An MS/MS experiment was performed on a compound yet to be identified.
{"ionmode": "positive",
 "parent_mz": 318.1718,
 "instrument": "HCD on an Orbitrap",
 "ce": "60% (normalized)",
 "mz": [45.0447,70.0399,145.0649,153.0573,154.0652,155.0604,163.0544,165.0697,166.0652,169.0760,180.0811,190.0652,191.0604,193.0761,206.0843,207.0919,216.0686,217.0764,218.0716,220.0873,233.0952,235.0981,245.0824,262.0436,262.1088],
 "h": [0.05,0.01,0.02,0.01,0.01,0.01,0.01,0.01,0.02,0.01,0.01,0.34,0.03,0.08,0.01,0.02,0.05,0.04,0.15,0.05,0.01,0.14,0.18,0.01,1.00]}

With [M+H]+ as the ion type, we get M = 318.1718 - 1.0073 = 317.1645.
Considering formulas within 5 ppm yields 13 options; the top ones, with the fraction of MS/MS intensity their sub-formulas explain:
C19H19N5 +1.5 ppm, 99%
C11H20F5N5 +2.0 ppm, 93%
C15H24FNO5 +2.1 ppm, 58%
C13H26F3NO2S +2.8 ppm, 58%
Most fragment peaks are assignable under C19H19N5, so it is kept (+1.5 ppm, RDBE 13).
Assigned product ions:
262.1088 C15H12N5+, loss of butene (C4H8)
245.0824 C15H9N4+, loss of C4H11N
These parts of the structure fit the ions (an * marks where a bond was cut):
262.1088 *n1nc(-c2cccc3ccccc23)c2c(N)ncnc21
245.0824 *c1ncnc2c1c(-c1cccc3ccccc13)nn2*
The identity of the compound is CC(C)(C)n1nc(-c2cccc3ccccc23)c2c(N)ncnc21, formula C19H19N5.
State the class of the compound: Benzenoids / Naphthalenes
